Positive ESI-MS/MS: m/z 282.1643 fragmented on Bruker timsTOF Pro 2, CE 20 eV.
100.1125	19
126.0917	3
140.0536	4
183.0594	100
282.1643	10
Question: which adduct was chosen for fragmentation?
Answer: [M+H]+
Question: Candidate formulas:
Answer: C12H28NO2PS (-2.9 ppm), C14H23N3OS (+3.0 ppm), C16H21F2NO (-7.5 ppm); 15 CHNOPSFCl formulas within 10 ppm
Question: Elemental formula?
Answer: C14H23N3OS
Question: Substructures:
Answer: urea, thiazole
Question: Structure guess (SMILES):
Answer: CCc1cnc(CCNC(=O)N2CCCCCC2)s1
Question: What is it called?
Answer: N-[2-(5-ethyl-1,3-thiazol-2-yl)ethyl]azepane-1-carboxamide
